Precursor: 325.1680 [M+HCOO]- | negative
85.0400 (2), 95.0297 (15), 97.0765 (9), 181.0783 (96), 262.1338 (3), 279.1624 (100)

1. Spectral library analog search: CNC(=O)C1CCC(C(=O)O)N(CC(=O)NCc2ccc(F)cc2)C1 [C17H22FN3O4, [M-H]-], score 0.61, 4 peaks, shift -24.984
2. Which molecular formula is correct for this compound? C14H21FN4O
3. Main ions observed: 279.1624 C14H20FN4O-; 97.0765 C5H9N2-; 95.0297 C6H4F-
4. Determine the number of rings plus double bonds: 6
5. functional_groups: amide; guanidine; benzene ring; aryl fluoride
6. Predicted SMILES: CC(C)CNC(N)=NCCNC(=O)c1ccc(F)cc1
7. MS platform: Bruker timsTOF Pro 2
8. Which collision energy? 20/40/60 eV combined
9. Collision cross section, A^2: 180.2
